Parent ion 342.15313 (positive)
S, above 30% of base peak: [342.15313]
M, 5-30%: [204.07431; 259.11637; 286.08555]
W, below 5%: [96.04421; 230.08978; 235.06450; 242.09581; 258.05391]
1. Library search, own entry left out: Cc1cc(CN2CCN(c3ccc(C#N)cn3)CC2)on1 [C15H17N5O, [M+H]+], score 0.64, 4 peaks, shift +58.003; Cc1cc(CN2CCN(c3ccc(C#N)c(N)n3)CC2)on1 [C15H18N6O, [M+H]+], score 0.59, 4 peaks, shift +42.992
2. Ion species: [M+H]+
3. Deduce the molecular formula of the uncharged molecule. C15H18F3N5O
4. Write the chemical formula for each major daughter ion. 259.11637 C11H14F3N4+, 204.07431 C8H9F3N3+, 96.04421 C5H6NO+
5. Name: 2-methyl-4-{4-[(3-methyl-1,2-oxazol-5-yl)methyl]piperazin-1-yl}-6-(trifluoromethyl)pyrimidine
6. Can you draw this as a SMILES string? Cc1cc(CN2CCN(c3cc(C(F)(F)F)nc(C)n3)CC2)on1
7. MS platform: Orbitrap ID-X
8. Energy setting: 20% (normalized)
